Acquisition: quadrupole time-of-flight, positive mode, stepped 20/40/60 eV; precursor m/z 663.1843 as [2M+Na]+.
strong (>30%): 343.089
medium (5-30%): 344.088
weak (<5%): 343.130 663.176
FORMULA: C13H15F3N2O4
RDBE: 6
